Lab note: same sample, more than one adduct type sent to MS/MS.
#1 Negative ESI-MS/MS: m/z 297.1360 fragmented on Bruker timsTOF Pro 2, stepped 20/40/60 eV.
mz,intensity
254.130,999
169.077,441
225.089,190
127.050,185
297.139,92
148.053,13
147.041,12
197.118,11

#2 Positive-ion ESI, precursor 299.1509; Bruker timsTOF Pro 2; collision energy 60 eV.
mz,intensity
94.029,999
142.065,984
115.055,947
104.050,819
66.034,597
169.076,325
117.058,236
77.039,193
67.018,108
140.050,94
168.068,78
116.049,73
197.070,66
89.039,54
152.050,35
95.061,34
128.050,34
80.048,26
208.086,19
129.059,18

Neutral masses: 298.1433 from 297.1360 as [M-H]-; 298.1436 from 299.1509 as [M+H]+.
1. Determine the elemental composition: C16H18N4O2
2. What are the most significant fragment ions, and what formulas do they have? from the [M-H]- precursor, 254.130 C15H16N3O-, 169.077 C11H9N2-, 127.050 C5H7N2O2-
3. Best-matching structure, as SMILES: c1cccc(-c2ncc(C(=O)N(CC)CC(N)=O)c(C)n2)c1
